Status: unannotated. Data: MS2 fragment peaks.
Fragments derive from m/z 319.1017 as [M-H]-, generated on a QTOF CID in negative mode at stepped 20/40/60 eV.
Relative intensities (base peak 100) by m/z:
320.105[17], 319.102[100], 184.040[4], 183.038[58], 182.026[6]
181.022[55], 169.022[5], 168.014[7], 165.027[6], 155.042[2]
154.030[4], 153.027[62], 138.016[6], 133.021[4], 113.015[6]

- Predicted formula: C15H14F2N4O2
- Top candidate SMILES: c1c(F)c(F)cc2c1N(C(=O)Cc1ccn(CC)n1)CC(=O)N2
